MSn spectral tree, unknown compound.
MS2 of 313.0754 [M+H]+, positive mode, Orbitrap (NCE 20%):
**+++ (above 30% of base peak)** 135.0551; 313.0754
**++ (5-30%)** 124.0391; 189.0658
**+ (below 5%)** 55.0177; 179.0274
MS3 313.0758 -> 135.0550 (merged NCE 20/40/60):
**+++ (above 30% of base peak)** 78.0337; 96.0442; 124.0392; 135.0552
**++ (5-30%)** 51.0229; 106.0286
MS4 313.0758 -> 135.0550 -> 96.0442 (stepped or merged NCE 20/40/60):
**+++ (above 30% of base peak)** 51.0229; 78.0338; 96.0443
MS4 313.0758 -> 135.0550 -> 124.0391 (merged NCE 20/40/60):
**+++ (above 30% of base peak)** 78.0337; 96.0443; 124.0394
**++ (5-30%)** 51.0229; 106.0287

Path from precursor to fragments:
C15H13N4O2S+ -(C8H6N2OS)-> C7H7N2O+ -(C2HN)-> C5H6NO+
Formula	C15H12N4O2S
Smiles	O=C(c1cccnc1)N1CC(c2nc(-c3ccsc3)no2)C1
